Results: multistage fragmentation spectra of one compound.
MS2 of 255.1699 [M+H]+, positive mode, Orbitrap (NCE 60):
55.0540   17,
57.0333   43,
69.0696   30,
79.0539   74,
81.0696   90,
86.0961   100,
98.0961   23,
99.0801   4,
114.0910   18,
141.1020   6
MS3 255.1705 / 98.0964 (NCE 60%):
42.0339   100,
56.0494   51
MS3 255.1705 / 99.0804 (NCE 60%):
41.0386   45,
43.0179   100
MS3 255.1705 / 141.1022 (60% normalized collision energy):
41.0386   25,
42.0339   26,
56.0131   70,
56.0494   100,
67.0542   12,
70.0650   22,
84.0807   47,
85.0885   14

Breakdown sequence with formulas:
C13H23N2O3+, minus C7H11NO3 gives C6H12N+
C13H23N2O3+, minus C7H12N2O2 gives C6H11O+
C13H23N2O3+, minus C6H10O2 gives C7H13N2O+
What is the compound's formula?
C13H22N2O3
Chemical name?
5,5-diethyl-3-[(oxan-3-yl)methyl]imidazolidine-2,4-dione
Deduced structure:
CCC1(CC)NC(=O)N(CC2CCCOC2)C1=O
